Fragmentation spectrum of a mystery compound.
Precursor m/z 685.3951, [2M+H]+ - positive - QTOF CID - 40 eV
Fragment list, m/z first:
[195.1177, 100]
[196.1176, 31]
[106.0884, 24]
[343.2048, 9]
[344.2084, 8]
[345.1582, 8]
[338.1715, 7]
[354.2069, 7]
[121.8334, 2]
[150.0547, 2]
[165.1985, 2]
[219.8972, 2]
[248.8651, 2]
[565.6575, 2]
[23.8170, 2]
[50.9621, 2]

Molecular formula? C20H26N2O3. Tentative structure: COCC(O)CNC(=O)NC(c1ccccc1C)c1ccccc1C.
